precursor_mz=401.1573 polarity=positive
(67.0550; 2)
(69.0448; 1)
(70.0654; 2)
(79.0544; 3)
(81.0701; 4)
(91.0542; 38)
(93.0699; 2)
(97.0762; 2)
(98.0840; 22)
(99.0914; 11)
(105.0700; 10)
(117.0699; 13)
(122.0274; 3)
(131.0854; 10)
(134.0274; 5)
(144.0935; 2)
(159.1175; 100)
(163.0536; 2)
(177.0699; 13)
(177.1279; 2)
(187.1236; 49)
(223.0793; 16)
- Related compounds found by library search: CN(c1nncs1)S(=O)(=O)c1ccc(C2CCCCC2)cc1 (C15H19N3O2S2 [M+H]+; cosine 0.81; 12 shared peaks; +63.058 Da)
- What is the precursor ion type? [M+H]+
- Possible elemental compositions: C18H28N2O4S2 (+2.4 ppm), C23H22F2O4 (+3.5 ppm), C13H24Cl2F2N8 (+7.8 ppm), C16H30Cl2N2O5 (-7.9 ppm); 141 CHNOPSFCl formulas within 10 ppm
- Suggest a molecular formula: C18H28N2O4S2
- Can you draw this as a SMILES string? CS(=O)(=O)N1CCCN(S(=O)(=O)c2ccc(C3CCCCC3)cc2)CC1
- MS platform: Bruker timsTOF Pro 2
- Collision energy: 40 eV
- Collision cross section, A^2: 192.4
